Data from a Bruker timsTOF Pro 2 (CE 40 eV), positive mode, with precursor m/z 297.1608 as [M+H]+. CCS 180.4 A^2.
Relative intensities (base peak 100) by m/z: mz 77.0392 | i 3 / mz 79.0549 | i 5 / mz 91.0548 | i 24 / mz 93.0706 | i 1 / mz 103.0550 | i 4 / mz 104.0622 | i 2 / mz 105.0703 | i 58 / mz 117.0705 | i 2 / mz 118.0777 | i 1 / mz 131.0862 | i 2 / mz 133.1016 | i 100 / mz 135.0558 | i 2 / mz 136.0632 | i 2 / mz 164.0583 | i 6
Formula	C18H20N2O2
Groups	lactam; aniline nitrogen; benzene ring
Smiles	N(Cc1cccc(CCC)c1)c1ccc2c(c1)OCC(=O)N2
